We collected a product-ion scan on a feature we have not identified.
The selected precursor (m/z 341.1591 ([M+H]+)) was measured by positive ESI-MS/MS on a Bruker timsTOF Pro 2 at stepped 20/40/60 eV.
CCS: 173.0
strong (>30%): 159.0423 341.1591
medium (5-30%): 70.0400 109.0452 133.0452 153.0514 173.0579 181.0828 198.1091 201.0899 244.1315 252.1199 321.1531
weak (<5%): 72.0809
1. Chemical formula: C16H19F3N4O
2. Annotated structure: CC(C(=O)NCC(C)(C)c1cccc(C(F)(F)F)c1)n1cncn1
